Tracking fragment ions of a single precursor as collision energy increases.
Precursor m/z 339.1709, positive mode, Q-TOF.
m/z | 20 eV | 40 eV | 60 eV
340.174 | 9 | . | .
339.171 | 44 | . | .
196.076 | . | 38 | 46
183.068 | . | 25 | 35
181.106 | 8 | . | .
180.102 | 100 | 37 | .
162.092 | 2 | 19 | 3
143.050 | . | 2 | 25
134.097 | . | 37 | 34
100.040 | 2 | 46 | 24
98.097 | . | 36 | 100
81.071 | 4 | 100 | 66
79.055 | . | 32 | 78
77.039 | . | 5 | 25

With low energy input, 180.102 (C10H14NO2+) is the prominent product ion; with high energy input, 98.097 (C6H12N+) is.
Question: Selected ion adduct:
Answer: [M+H]+
Question: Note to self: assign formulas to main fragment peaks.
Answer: 196.076 C13H10NO+; 183.068 C12H9NO+; 180.102 C10H14NO2+; 162.092 C10H12NO+; 143.050 C10H7O+; 134.097 C9H12N+; 98.097 C6H12N+; 77.039 C6H5+
Question: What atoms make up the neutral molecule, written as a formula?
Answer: C20H22N2O3
Question: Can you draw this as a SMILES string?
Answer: CC(C)(C)c1cnc(CCC(=O)Nc2cccc3ccc(O)cc23)o1
